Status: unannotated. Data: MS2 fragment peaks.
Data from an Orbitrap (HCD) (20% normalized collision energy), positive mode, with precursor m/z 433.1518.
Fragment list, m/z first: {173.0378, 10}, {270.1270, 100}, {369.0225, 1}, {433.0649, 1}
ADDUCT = [M+H]+
FORMULA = C18H23F3N4O3S
SMILES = O(CC1CCN(S(=O)(=O)c2c(C)nn(C)c2C)CC1)c1cccc(C(F)(F)F)n1
